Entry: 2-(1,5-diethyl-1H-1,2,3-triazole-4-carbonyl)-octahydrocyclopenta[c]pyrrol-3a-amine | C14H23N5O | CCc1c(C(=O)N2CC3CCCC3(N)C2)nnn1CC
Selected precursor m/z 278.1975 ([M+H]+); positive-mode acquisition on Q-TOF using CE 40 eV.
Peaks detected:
(77.040,10%) "C6H5+"; (81.071,28%) "C6H9+"; (84.082,43%) "C5H10N+"; (91.055,10%) "C7H7+"; (93.071,27%) "C7H9+"; (96.082,18%) "C6H10N+"; (108.082,11%) "C7H10N+"; (110.097,100%) "C7H12N+"; (120.081,18%) "C8H10N+"; (124.077,15%) "C7H10NO+"; (152.083,22%) "C7H10N3O+"; (164.108,10%)
